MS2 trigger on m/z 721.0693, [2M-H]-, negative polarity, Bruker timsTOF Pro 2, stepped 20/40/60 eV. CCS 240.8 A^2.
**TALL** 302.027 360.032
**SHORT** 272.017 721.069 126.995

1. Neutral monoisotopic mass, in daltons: 361.0387
2. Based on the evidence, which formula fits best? C14H16ClNO6S
3. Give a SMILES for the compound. O=C(O)COc1ccc(S(=O)(=O)NCC2=CCCOC2)cc1Cl
